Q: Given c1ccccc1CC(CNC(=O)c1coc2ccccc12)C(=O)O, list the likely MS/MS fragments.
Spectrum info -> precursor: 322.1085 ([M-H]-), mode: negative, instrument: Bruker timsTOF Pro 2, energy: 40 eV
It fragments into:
117.0348 <1.00>
133.0296 <0.07>
149.0603 <0.18>
160.0400 <0.34>
